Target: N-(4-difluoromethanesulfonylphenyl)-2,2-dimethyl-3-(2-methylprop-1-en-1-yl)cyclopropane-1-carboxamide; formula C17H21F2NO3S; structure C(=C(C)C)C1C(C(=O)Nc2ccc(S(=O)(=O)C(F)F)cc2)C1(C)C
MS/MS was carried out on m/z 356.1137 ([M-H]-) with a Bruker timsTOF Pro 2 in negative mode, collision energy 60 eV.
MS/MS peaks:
91.0436; 100 | 107.0383; 44 | 118.0303; 47 | 134.0247; 3 | 134.0739; 8 | 149.0981; 3 | 155.0055; 19 | 181.9907; 3
